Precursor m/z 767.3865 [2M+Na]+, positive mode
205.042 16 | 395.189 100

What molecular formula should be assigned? C20H28N4OS
Identify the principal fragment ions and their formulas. 205.042 C10H9N2OS+
Annotation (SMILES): CCc1cnc(CCNC(=O)N2CCN(c3cccc(C)c3C)CC2)s1
Which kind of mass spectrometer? Bruker timsTOF Pro 2
CE: 60 eV
Collision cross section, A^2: 284.3
